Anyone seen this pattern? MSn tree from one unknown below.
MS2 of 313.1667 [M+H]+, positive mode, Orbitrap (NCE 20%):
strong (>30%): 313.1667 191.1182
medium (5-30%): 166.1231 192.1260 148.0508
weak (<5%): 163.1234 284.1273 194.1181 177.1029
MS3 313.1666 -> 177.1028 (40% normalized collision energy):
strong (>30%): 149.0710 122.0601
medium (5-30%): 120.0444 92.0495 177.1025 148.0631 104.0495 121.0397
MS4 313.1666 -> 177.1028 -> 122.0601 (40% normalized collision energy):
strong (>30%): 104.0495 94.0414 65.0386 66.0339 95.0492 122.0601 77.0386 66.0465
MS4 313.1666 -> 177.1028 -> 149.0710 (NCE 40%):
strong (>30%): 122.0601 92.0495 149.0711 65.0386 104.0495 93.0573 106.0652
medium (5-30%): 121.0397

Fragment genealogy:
C17H21N4O2+ -(C7H8N2O)-> C10H13N2O+ -(C3H5N)-> C7H8NO+
C17H21N4O2+ -(C7H8N2O)-> C10H13N2O+ -(C2H4)-> C8H9N2O+
{"formula": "C17H20N4O2", "smiles": "CCN(CC)c1ccc(C=NNC(=O)c2ccncc2)c(O)c1", "name": "5-(diethylammonio)-2-{(E)-[2-(pyridin-4-ylcarbonyl)hydrazinylidene]methyl}phenolate"}
